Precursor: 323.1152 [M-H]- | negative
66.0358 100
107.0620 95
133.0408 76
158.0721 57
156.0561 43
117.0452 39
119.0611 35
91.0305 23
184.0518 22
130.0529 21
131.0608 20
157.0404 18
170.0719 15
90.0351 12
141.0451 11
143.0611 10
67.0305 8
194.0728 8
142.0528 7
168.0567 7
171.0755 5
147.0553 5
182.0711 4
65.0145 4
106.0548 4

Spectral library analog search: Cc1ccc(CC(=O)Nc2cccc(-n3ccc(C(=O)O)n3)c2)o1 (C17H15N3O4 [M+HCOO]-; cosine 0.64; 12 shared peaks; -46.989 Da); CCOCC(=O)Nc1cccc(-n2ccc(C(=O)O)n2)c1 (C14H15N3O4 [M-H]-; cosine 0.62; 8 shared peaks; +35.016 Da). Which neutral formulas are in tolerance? C16H24Cl2F2 (+0.5 ppm), C17H16N4O3 (+0.7 ppm), C11H17N8O2P (+3.9 ppm), C12H16F4N4O2 (+4.7 ppm); 51 CHNOPSFCl formulas within 10 ppm. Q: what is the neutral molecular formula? C17H16N4O3. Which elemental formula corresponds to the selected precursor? C17H15N4O3-. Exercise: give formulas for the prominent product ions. 158.0721 C9H8N3-; 156.0561 C9H6N3-; 117.0452 C7H5N2-; 107.0620 C6H7N2-; 66.0358 C4H4N-. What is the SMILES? O=C(CCn1cccc1)Nc1cccc(-n2ccc(C(=O)O)n2)c1. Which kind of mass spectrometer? Bruker timsTOF Pro 2. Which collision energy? 60 eV. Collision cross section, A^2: 183.1.
